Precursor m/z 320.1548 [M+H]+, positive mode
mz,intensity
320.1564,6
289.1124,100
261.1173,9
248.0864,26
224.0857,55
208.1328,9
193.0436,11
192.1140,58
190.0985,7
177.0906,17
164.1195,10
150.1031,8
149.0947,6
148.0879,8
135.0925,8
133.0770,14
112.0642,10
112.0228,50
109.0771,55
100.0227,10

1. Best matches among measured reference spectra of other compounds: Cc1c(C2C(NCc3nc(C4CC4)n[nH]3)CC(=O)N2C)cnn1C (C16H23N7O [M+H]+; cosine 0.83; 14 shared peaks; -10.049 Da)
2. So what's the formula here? C15H21N5OS
3. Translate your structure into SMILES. Cc1csc(CNC2CC(=O)N(C)C2c2cnn(C)c2C)n1
4. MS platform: Bruker timsTOF Pro 2
5. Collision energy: stepped 20/40/60 eV
6. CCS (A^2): 175.9
